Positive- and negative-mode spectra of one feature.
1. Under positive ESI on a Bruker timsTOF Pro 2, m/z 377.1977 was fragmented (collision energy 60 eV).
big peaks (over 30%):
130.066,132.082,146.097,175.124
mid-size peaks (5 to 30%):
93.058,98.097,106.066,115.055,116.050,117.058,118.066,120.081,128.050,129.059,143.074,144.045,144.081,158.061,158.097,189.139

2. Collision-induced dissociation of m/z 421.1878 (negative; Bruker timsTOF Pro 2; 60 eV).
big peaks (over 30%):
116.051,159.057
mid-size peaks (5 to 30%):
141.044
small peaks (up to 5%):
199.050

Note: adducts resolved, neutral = 376.1904 from 377.1977 as [M+H]+, 376.1896 from 421.1878 as [M+HCOO]-.
1. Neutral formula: C22H24N4O2
2. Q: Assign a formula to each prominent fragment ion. from the [M+HCOO]- precursor, 159.057 C9H7N2O-; 116.051 C8H6N-
3. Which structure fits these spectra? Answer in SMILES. NC(=O)c1cn(CC(=O)N2CCCCCC2c2ccncc2)c2ccccc12
